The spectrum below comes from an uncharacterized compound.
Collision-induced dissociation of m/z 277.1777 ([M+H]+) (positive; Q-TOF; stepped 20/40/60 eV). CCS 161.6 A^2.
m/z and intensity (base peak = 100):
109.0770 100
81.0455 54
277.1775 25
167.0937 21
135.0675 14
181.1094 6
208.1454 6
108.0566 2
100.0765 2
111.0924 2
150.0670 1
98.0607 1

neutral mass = 276.1699
precursor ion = C13H21N6O+
fragments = 167.0937 C7H11N4O+, 109.0770 C6H9N2+, 81.0455 C4H5N2+
formula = C13H20N6O
rdbe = 7
groups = methoxy, tertiary amine, pyrrolidine, pyrazole
smiles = CCn1nccc1CN1CC(OC)CC1c1ncn[nH]1
